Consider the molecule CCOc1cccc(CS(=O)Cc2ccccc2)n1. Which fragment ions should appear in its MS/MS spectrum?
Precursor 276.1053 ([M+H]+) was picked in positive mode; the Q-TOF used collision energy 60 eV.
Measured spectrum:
ProductMz	Relative intensity %
80.0502	9
81.0576	3
91.0422	100
109.0528	71
